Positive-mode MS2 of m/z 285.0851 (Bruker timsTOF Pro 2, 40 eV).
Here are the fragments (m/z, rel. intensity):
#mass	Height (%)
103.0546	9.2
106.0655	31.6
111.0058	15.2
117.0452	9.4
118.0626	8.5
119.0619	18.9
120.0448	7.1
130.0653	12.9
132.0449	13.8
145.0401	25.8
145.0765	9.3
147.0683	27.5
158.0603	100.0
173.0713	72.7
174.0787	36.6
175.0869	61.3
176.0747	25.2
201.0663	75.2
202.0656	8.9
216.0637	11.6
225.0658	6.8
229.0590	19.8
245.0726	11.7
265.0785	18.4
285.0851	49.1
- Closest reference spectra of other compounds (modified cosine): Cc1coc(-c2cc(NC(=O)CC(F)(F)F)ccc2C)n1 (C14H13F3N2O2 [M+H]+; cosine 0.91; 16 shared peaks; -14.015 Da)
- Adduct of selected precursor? [M+H]+
- Candidate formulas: C9H17ClN2O6 (+1.1 ppm), C13H11F3N2O2 (+2.0 ppm), C11H8N8O2 (+2.8 ppm), C11H16F3O3P (-3.8 ppm), C15H18ClFS (-8.3 ppm); 39 CHNOPSFCl formulas within 10 ppm
- Write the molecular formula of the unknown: C13H11F3N2O2
- Lost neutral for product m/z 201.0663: C2H3F3
- What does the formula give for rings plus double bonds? 8
- What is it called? 3,3,3-trifluoro-N-[3-(4-methyl-1,3-oxazol-2-yl)phenyl]propanamide
- SMILES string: Cc1coc(-c2cccc(NC(=O)CC(F)(F)F)c2)n1
